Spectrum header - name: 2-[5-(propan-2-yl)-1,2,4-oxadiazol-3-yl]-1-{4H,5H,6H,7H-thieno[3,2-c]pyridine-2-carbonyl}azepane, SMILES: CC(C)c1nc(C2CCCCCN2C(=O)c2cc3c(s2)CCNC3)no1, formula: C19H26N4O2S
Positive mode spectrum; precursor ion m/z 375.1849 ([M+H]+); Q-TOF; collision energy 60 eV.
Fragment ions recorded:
109.011 / 28 <C6H5S+> | 137.006 / 100 <C7H5OS+> | 166.033 / 13 <C8H8NOS+>
Ion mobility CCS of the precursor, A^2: 191.1
